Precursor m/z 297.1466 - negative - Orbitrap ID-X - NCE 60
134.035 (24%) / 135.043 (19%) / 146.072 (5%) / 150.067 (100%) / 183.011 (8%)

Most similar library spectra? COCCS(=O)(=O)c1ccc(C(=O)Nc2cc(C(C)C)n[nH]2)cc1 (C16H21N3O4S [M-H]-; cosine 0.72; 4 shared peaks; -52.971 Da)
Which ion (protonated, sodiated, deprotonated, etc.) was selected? [M-H]-
Monoisotopic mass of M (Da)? 298.1542
Possible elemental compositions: C15H18N6O (-1.1 ppm), C12H27O6P (-2.2 ppm), C13H28FO2PS (+2.4 ppm), C12H19FN6O2 (-4.9 ppm); 15 CHNOPSFCl formulas within 5 ppm
What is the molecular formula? C15H18N6O
The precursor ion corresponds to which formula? C15H17N6O-
Annotate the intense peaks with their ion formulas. 150.067 C7H8N3O-, 146.072 C8H8N3-, 134.035 C6H4N3O-
Structure, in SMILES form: Cc1nn(C)c2ncc(C(=O)Nc3cc(C(C)C)[nH]n3)cc12
